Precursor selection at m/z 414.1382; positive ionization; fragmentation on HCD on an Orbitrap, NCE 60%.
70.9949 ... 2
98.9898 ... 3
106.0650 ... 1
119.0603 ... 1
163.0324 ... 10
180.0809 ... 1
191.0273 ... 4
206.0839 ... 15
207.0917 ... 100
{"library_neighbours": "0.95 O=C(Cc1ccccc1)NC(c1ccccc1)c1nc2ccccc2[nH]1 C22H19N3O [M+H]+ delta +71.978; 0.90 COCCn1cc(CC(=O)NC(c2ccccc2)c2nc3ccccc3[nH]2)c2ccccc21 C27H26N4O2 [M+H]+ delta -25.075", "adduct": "[M+H]+", "neutral_mass": "413.1310", "candidate_formulas": "C23H19N5OS (-0.3 ppm), C15H23F3N3O5P (-4.4 ppm), C16H23ClF3N3O4 (-4.8 ppm); 85 CHNOPSFCl formulas within 5 ppm", "formula": "C23H19N5OS", "fragments": "207.0917 C14H11N2+; 206.0839 C14H10N2+; 191.0273 C9H7N2OS+; 163.0324 C8H7N2S+", "smiles": "O=C(Cc1csc(-n2cccc2)n1)NC(c1ccccc1)c1nc2ccccc2[nH]1", "name": "N-[1H-benzimidazol-2-yl(phenyl)methyl]-2-[2-(1H-pyrrol-1-yl)-1,3-thiazol-4-yl]acetamide"}
